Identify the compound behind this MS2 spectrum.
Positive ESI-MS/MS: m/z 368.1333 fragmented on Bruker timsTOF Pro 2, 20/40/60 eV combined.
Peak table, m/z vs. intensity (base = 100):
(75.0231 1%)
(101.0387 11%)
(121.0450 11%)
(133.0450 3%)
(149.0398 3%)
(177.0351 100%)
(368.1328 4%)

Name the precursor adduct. [M+H]+
Suggest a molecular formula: C18H22FNO4S
What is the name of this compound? N-(1,1-dioxo-1lambda6-thiolan-3-yl)-5-fluoro-3-methyl-N-(2-methylpropyl)-1-benzofuran-2-carboxamide
Structure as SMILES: Cc1c(C(=O)N(CC(C)C)C2CCS(=O)(=O)C2)oc2ccc(F)cc12
